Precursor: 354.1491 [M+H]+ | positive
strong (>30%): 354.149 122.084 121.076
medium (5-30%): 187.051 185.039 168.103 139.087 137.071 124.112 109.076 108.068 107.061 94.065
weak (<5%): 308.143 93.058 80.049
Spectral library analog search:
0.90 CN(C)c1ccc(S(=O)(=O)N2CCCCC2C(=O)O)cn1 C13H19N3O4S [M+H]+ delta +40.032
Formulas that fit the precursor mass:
C16H23N3O4S (+2.5 ppm), C12H23N3O9 (-4.5 ppm), C14H26ClFN3O2P (-4.8 ppm), C16H23F4NOS (-5.2 ppm), C16H26ClF2NOS (+7.5 ppm); 65 CHNOPSFCl formulas within 10 ppm
What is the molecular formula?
C16H23N3O4S
Which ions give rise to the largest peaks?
168.103 C9H14NO2+; 124.112 C8H14N+; 122.084 C7H10N2+; 121.076 C7H9N2+; 109.076 C6H9N2+; 108.068 C6H8N2+; 107.061 C6H7N2+; 94.065 C6H8N+
Please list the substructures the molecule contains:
carboxylic acid; sulfonamide; pyridine; pyrrolidine
Enter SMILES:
CN(C)c1ccc(S(=O)(=O)N2C(C(=O)O)CC3CCCCC32)cn1
Any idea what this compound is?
1-{[6-(dimethylamino)pyridin-3-yl]sulfonyl}-octahydro-1H-indole-2-carboxylic acid
Which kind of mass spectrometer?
Bruker timsTOF Pro 2
Collision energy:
20/40/60 eV combined
Collision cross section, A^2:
183.0
